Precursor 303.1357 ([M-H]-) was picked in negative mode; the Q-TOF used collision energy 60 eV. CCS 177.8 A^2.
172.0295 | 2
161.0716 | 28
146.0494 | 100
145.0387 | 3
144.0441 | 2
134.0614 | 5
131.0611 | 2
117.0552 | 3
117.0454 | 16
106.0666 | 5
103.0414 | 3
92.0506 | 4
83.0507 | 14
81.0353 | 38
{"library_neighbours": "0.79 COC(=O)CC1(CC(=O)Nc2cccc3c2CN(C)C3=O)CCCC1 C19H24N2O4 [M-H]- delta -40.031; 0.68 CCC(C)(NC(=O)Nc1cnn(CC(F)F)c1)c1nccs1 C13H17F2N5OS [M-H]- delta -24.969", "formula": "C16H20N2O4", "precursor_ion": "C16H19N2O4-", "fragments": "161.0716 C9H9N2O-, 146.0494 C8H6N2O-, 117.0454 C7H5N2-, 83.0507 C5H7O-, 81.0353 C5H5O-", "rdbe": "8", "groups": "ester, amide, lactam, methoxy, benzene ring", "name": "methyl 5-[(2-methyl-1-oxo-2,3-dihydro-1H-isoindol-4-yl)carbamoyl]pentanoate", "smiles": "COC(=O)CCCCC(=O)Nc1cccc2c1CN(C)C2=O"}
